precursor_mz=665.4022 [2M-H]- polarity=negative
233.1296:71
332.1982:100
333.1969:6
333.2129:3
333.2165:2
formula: C18H27N3O3
fragments: 332.1982 C18H26N3O3-; 233.1296 C13H17N2O2-
rdbe: 7
smiles: Cc1cccc(C(=O)NC2CCN(C(=O)NC(C)(C)C)CC2)c1O
name: N-tert-butyl-4-(2-hydroxy-3-methylbenzamido)piperidine-1-carboxamide
instrument: Bruker timsTOF Pro 2
collision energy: stepped 20/40/60 eV
ccs: 252.0
